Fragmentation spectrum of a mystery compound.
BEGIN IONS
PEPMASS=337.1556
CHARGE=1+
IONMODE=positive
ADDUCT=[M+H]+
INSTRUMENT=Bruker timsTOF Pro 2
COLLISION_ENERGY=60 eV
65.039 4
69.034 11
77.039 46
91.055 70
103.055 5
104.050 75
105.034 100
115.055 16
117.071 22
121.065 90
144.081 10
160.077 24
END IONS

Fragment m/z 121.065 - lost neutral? C12H12N2O2. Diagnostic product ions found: 91.055 = benzyl/tropylium, 77.039 = phenyl. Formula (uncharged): C20H20N2O3. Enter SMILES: COc1cccc(CC(=O)NCCc2coc(-c3ccccc3)n2)c1.
